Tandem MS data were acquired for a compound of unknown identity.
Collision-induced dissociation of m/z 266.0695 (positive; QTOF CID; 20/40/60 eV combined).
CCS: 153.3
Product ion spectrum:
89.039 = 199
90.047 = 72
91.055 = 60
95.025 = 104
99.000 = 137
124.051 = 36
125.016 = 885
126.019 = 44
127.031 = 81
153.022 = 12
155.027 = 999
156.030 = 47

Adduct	[M+H]+
Diagnostic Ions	125.016 = chlorobenzyl; 91.055 = benzyl/tropylium
Formula	C12H12ClN3O2
Rdbe	8
Smiles	COc1cccc(Cl)c1CNC(=O)c1cc[nH]n1
